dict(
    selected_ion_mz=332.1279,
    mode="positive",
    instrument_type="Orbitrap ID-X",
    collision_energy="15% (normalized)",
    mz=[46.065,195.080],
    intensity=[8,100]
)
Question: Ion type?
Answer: [M+H]+
Question: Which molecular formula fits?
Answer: C21H17NO3
Question: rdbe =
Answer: 14
